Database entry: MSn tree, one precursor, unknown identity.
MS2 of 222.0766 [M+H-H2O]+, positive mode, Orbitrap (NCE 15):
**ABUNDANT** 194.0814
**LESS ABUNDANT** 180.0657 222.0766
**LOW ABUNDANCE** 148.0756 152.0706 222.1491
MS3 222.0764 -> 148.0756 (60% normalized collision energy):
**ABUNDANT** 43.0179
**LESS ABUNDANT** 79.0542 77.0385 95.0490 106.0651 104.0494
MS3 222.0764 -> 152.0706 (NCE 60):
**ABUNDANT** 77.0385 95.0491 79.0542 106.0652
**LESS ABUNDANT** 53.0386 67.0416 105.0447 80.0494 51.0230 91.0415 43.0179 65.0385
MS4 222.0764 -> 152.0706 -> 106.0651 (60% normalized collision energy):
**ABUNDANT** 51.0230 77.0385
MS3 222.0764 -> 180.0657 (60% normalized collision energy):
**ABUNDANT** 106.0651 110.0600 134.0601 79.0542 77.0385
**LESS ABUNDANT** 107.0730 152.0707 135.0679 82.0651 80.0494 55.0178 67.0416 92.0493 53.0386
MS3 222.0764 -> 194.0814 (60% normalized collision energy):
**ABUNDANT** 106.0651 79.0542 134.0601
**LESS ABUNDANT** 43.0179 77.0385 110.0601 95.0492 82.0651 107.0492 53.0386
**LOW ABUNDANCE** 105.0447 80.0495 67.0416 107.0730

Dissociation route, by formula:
C11H12NO4+ -(C2H2O3)-> C9H10NO+
C11H12NO4+ -(C3H2O2)-> C8H10NO2+ -(CH2O2)-> C7H8N+
C11H12NO4+ -(C2H2O)-> C9H10NO3+
C11H12NO4+ -(CO)-> C10H12NO3+
FORMULA: C11H13NO5
SMILES: CC(=O)c1[nH]cc(CCC(=O)O)c1CC(=O)O
